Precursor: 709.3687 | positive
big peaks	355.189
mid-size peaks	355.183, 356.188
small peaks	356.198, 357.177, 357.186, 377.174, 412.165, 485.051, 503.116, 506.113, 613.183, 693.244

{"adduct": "[2M+H]+", "formula": "C18H22N6O2", "precursor_ion": "C36H45N12O4+", "instrument": "Bruker timsTOF Pro 2", "collision_energy": "20 eV", "ccs": "253.0"}
